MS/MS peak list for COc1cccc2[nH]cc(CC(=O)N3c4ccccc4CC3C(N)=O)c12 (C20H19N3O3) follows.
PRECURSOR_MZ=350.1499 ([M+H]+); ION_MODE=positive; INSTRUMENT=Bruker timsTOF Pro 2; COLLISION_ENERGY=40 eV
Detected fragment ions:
160.0767 100 C10H10NO+
130.0660 30 C9H8N+
118.0660 25 C8H8N+
132.0819 14 C9H10N+
117.0579 3 C8H7N+
188.0712 3 C11H10NO2+
